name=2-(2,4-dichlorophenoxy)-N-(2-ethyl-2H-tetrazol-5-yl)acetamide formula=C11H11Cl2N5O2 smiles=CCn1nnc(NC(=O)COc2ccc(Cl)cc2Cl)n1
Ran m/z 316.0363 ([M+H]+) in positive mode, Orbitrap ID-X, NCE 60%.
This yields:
85.0633, 100; 126.0409, 81; 113.0695, 80; 112.0504, 69; 55.0290, 47; 139.0057, 34; 146.9763, 31; 174.9713, 31; 70.0398, 21; 129.0101, 21; 172.9669, 19; 56.0494, 17; 98.0460, 17; 57.0446, 16; 98.0711, 16; 86.0460, 15
